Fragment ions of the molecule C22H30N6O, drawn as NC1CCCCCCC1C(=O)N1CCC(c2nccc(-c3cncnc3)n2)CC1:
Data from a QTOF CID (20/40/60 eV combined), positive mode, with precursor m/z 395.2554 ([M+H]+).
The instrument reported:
395.2562 86 C22H31N6O+
378.2292 3 C22H28N5O+
268.1195 6 C14H14N5O+
242.1405 100 C13H16N5+
240.1244 15 C13H14N5+
225.1138 44 C13H13N4+
210.0905 7
209.0824 3 C12H9N4+
199.0976 7 C11H11N4+
198.0930 2
197.0822 7 C11H9N4+
196.0767 4
154.1230 7 C9H16NO+
109.1017 5 C8H13+
67.0542 2 C5H7+
CCS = 193.6
